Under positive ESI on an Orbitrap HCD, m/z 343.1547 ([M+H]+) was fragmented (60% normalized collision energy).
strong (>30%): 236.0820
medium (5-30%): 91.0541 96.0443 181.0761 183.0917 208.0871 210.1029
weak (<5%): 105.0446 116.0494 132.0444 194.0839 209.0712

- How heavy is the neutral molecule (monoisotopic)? 342.1481
- Suggest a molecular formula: C21H18N4O
- Precursor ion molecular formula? C21H19N4O+
- Which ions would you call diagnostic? 91.0541 = benzyl/tropylium
- 2D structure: O=C(NCc1ccccc1)Nc1c(-c2ccccc2)nc2ccccn12
- Identify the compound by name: 1-BENZYL-3-{2-PHENYLIMIDAZO[1,2-A]PYRIDIN-3-YL}UREA
